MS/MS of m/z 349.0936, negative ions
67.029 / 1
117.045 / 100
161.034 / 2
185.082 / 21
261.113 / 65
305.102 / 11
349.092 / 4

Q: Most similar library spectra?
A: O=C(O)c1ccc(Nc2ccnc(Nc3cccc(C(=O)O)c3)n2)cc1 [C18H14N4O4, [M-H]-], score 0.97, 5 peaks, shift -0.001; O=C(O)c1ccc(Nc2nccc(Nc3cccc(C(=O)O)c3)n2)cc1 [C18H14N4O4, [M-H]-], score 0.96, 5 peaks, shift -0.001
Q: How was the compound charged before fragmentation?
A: [M-H]-
Q: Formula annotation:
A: C18H14N4O4
Q: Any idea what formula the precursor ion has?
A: C18H13N4O4-
Q: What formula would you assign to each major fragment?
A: 305.102 C17H13N4O2-; 261.113 C16H13N4-
Q: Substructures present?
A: carboxylic acid, aniline nitrogen, benzene ring, pyrimidine
Q: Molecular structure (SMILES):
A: O=C(O)c1cccc(Nc2ccnc(Nc3cccc(C(=O)O)c3)n2)c1
Q: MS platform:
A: Orbitrap ID-X
Q: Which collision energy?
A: NCE 30
